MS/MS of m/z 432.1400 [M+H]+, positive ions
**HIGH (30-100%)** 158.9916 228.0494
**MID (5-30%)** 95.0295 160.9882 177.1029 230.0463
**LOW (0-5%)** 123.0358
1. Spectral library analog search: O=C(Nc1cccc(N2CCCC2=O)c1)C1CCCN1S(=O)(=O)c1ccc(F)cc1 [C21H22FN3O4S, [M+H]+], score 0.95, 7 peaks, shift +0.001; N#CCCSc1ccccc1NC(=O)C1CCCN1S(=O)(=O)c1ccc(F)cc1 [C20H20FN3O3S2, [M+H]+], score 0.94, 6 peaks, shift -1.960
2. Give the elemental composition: C21H22FN3O4S
3. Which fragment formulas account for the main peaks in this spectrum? 228.0494 C10H11FNO2S+; 158.9916 C6H4FO2S+; 95.0295 C6H4F+
4. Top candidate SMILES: O=C(Nc1ccc(N2CCCC2=O)cc1)C1CCCN1S(=O)(=O)c1ccc(F)cc1
5. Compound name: 1-(4-fluorobenzenesulfonyl)-N-[4-(2-oxopyrrolidin-1-yl)phenyl]pyrrolidine-2-carboxamide
6. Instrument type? Bruker timsTOF Pro 2
7. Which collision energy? 40 eV
8. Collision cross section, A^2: 207.3
